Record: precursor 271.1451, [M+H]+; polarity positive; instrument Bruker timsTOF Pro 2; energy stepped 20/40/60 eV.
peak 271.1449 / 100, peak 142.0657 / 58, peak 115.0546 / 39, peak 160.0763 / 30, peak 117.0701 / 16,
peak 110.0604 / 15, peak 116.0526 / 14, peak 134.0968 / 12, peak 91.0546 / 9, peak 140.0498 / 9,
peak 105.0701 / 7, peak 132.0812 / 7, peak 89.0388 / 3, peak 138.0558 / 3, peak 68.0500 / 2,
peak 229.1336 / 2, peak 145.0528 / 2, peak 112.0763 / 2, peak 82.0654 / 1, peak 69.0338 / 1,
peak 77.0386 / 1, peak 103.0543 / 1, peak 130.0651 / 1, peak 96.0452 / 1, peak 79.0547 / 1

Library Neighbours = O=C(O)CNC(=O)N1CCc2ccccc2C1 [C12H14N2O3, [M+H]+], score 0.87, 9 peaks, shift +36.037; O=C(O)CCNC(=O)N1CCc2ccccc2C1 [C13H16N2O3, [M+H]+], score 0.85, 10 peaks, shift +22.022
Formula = C16H18N2O2
Precursor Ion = C16H19N2O2+
Rdbe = 9
Smiles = c1ccc2c(c1)CCN(C(=O)Cc1c(C)noc1C)C2
